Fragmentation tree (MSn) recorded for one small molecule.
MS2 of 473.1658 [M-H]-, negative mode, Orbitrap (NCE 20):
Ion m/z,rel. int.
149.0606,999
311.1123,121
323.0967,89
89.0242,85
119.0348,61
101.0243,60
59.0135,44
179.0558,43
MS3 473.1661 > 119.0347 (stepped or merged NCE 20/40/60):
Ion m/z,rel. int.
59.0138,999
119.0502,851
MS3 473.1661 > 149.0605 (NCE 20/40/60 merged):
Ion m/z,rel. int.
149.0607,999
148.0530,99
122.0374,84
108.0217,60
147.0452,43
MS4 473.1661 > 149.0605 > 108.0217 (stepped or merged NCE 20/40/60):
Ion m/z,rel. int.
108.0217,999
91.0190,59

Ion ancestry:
C21H29O12- -(C17H22O8)-> C4H7O4-
C21H29O12- -(C12H20O10)-> C9H9O2- -(C3H5)-> C6H4O2-
What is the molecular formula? C21H30O12. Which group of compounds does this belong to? Organic oxygen compounds > Organooxygen compounds > Carbohydrates and carbohydrate conjugates. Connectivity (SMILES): C=CCc1ccc(OC2OC(CO)C(O)C(O)C2O)c(OC2OC(CO)C(O)C(O)C2O)c1. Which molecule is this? 3,4-Dihydroxyallylbenzene 3,4-di-O-glucoside.
